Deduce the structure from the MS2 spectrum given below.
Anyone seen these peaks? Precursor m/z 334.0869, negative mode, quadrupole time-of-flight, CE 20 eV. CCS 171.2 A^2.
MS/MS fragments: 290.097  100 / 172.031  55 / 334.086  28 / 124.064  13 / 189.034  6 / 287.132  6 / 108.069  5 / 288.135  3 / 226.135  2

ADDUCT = [M-H]-
FORMULA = C15H17N3O4S
SMILES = CC(C)c1nc(S(=O)(=O)N2CCc3cccc(C(=O)O)c32)c[nH]1
NAME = 1-{[2-(propan-2-yl)-1H-imidazol-4-yl]sulfonyl}-2,3-dihydro-1H-indole-7-carboxylic acid
